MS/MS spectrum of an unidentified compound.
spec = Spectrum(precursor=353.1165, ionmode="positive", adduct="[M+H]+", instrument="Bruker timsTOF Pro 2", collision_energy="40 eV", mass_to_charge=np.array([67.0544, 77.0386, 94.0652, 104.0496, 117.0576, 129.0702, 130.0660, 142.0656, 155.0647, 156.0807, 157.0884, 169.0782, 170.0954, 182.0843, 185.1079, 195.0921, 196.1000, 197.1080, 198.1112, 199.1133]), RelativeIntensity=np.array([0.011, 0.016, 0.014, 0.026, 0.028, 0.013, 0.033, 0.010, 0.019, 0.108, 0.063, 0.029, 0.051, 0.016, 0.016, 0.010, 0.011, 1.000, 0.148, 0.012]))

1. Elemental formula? C19H17ClN4O
2. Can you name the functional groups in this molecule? amide, benzene ring, pyridine, pyrazole, aryl chloride
3. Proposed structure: O=C(NCc1nn(-c2ccccc2)c2c1CCC2)c1cc(Cl)ccn1
